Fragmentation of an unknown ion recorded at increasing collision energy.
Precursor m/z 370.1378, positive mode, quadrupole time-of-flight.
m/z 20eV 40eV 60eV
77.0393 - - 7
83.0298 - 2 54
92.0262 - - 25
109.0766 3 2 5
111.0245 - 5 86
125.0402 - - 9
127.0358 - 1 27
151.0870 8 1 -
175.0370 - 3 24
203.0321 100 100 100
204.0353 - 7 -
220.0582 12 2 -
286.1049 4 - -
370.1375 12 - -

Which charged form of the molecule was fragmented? [M+H]+
Major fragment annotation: 220.0582 C9H9F3NO2+; 203.0321 C9H6F3O2+; 175.0370 C8H6F3O+; 127.0358 C7H5F2+; 83.0298 C2H5F2O+
Which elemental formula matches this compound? C17H18F3N3O3
Connectivity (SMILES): c1(C2(NC(=O)c3ccc(OCC(F)(F)F)cc3)CCCC2)noc(C)n1
